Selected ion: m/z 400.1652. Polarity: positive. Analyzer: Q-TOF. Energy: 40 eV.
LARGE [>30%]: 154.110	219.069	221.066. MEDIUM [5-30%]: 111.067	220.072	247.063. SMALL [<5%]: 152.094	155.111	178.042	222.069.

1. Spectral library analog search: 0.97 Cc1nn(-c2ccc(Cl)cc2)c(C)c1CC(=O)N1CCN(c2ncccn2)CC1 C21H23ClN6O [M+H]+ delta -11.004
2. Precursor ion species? [M+H]+
3. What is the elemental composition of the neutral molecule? C19H22ClN7O
4. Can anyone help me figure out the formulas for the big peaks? 247.063 C13H12ClN2O+, 219.069 C12H12ClN2+, 154.110 C6H12N5+, 111.067 C4H7N4+
5. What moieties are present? amide, benzene ring, piperazine, pyrazole, aryl chloride
6. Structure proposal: Cc1nn(-c2ccc(Cl)cc2)c(C)c1CC(=O)N1CCN(c2nc[nH]n2)CC1
